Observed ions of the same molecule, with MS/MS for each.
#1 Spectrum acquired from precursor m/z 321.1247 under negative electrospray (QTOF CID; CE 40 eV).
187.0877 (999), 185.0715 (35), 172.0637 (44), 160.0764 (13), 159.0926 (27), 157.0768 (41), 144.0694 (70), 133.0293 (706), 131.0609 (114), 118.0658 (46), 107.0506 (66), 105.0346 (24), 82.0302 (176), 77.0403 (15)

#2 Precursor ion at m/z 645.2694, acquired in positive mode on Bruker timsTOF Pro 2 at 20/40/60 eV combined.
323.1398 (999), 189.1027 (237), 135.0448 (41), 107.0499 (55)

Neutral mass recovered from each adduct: 322.1320 from 321.1247 as [M-H]-; 322.1311 from 645.2694 as [2M+H]+.
Formula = C19H18N2O3
Fragments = from the [2M+H]+ precursor, 323.1398 C19H19N2O3+; 189.1027 C11H13N2O+; 135.0448 C8H7O2+; 107.0499 C7H7O+
Name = 2-(2-hydroxyphenyl)-N-[2-methyl-5-(4-methyl-1,3-oxazol-2-yl)phenyl]acetamide
Smiles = Cc1coc(-c2ccc(C)c(NC(=O)Cc3ccccc3O)c2)n1
